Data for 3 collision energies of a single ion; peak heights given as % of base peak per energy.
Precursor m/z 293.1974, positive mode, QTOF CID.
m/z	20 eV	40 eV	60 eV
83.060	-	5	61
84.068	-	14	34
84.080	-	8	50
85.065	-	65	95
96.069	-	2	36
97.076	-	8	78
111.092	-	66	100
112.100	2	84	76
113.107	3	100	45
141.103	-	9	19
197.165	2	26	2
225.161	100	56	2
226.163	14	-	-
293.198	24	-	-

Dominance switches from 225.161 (C12H21N2O2+) to 111.092 (C6H11N2+) across the collision energy range.
{"adduct": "[M+H]+", "fragments": "225.161 C12H21N2O2+; 197.165 C11H21N2O+; 141.103 C7H13N2O+; 113.107 C6H13N2+; 112.100 C6H12N2+; 111.092 C6H11N2+; 97.076 C5H9N2+; 96.069 C5H8N2+", "formula": "C15H24N4O2", "smiles": "CCN1CCN(C(=O)C2CCCCO2)CC1c1ncc[nH]1"}
